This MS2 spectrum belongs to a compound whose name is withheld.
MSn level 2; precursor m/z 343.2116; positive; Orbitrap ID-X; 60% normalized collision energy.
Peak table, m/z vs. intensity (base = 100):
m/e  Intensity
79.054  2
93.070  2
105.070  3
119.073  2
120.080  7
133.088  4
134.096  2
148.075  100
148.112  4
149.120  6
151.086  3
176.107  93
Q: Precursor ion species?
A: [M+H]+
Q: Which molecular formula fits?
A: C19H26N4O2
Q: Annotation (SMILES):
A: CCN(CC)c1ccc(C(=O)N2CCC(c3cc(N)on3)CC2)cc1
Q: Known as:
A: 3-{1-[4-(DIETHYLAMINO)BENZOYL]PIPERIDIN-4-YL}-1,2-OXAZOL-5-AMINE
